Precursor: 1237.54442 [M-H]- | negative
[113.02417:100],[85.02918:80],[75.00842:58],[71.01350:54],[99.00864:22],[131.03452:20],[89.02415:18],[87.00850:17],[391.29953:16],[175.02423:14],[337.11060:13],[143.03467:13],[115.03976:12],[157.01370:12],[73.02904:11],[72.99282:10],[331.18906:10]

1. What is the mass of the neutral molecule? 1238.5568
2. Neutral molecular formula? C57H90O29
3. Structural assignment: CC1OC(OC2C(OC(=O)C34CCC(C)(C)CC3C3=CCC5C6(C)CC(O)C(OC7OC(C(=O)O)C(O)C(O)C7O)C(C)(CO)C6C(O)CC5(C)C3(C)CC4O)OC(CO)C2O)C(O)C(O)C1OC1OCC(O)C(OC2OCC(O)(CO)C2O)C1O
4. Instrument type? Orbitrap ID-X
5. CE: stepped or merged NCE 20/45/60
